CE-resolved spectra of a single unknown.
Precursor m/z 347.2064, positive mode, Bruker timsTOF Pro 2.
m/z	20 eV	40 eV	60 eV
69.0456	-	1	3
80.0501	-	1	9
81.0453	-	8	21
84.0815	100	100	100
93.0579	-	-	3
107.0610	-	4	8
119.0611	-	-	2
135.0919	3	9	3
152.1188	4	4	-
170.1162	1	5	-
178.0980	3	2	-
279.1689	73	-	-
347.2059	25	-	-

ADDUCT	[M+H]+
FORMULA	C16H25F3N4O
SMILES	CC(C)(C)CC(NC(=O)N1CCCCC1c1cn[nH]c1)C(F)(F)F
